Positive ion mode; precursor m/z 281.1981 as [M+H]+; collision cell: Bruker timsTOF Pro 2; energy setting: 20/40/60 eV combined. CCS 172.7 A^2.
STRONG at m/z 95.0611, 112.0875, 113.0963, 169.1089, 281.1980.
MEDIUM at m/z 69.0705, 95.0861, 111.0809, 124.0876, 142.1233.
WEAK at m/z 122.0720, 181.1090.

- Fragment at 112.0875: C5H10N3+
- Loss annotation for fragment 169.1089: C7H12O
- Formula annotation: C14H24N4O2
- Which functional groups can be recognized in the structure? amide; secondary amine; pyrazole
- Molecular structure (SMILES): Cc1n[nH]c(C)c1NC(=O)CNC(C)C1CCOCC1
